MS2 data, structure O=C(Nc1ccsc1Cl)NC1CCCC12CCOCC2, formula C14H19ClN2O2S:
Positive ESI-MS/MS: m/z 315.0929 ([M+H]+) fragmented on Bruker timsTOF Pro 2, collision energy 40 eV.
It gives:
133.9829:100 95.0861:59 99.0142:26 93.0705:18 79.0548:8 121.1018:7 101.0032:7 109.1017:6 98.0064:6 139.1125:5 67.0547:5 91.0545:3
Ion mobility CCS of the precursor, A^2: 166.1
